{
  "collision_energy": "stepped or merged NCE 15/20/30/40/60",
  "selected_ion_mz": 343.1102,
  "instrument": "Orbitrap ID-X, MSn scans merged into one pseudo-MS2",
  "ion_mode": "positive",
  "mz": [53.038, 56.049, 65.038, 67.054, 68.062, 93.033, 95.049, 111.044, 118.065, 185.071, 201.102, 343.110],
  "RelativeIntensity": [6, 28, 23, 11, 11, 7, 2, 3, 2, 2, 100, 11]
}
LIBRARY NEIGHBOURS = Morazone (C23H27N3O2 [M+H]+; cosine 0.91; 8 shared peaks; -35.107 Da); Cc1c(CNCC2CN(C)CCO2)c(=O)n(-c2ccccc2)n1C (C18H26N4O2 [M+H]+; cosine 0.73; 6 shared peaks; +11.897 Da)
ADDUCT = [M+H]+
NEUTRAL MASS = 342.1038
CANDIDATE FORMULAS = C15H22ClF3OS (-0.8 ppm), C18H18N2O3S (-2.6 ppm), C10H20ClFN6O2S (-3.4 ppm), C12H23ClN2O5S (+3.8 ppm); 48 CHNOPSFCl formulas within 5 ppm
FORMULA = C18H18N2O3S
GROUPS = sulfone, benzene ring, pyrazole
SMILES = Cc1c(CS(=O)(=O)c2ccccc2)c(=O)n(-c2ccccc2)n1C
